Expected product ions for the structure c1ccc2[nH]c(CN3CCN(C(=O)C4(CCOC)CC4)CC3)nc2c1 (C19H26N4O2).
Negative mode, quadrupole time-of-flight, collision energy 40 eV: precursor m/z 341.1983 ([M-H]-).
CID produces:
110.061 7 C6H8NO-
130.054 100 C8H6N2-
172.088 49 C10H10N3-
179.119 20 C10H15N2O-
186.104 10 C11H12N3-
198.104 13 C12H12N3-
215.131 24 C12H15N4-
309.171 3 C18H21N4O-
341.200 47 C19H25N4O2-
